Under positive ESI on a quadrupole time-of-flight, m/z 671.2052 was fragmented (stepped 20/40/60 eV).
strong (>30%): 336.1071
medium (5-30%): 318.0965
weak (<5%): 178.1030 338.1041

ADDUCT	[2M+H]+
FORMULA	C17H18FNO3S
SMILES	O=C(O)c1sccc1CN1CCC(O)(Cc2ccc(F)cc2)C1
NAME	3-({3-[(4-fluorophenyl)methyl]-3-hydroxypyrrolidin-1-yl}methyl)thiophene-2-carboxylic acid
